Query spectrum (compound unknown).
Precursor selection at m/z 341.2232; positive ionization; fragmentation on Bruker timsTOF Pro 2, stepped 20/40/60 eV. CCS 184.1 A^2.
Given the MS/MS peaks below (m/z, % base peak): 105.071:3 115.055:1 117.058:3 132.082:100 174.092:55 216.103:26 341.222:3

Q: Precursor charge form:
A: [M+H]+
Q: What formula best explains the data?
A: C21H28N2O2
Q: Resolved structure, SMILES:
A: CC(=O)N1CCc2ccccc2C1CC(=O)N(C1CCCC1)C1CC1
